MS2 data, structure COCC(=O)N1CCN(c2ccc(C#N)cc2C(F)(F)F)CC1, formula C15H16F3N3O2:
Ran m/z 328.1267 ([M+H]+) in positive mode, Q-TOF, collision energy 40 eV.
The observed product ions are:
strong (>30%): 197.0327 [C9H4F3N2+] 205.0578 225.0641 [C11H8F3N2+] 253.0823
medium (5-30%): 70.0650 [C4H8N+] 82.0651 [C5H8N+] 98.0836 [C5H10N2+] 193.0578 199.1101 220.0697 256.1059 [C12H13F3N3+] 268.1050 [C13H13F3N3+]
